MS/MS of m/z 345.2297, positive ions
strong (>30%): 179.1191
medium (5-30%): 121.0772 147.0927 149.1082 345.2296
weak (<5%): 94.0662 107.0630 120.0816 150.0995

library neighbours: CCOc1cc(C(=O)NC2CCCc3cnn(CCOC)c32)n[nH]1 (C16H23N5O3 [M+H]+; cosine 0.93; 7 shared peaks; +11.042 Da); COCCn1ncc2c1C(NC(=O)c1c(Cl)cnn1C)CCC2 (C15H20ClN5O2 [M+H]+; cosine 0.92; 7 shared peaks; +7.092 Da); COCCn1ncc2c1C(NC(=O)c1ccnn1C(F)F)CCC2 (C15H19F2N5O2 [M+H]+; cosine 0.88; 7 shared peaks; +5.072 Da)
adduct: [M+H]+
candidate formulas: C19H28N4O2 (+3.5 ppm), C19H36OS2 (+4.8 ppm), C16H32N4O2S (-6.3 ppm), C24H28N2 (-8.2 ppm); 21 CHNOPSFCl formulas within 10 ppm
formula: C19H28N4O2
fragments: 179.1191 C10H15N2O+; 149.1082 C9H13N2+; 147.0927 C9H11N2+
smiles: COCCn1ncc2c1C(NC(=O)c1cc(CC(C)C)c[nH]1)CCC2
instrument: Bruker timsTOF Pro 2
collision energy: stepped 20/40/60 eV
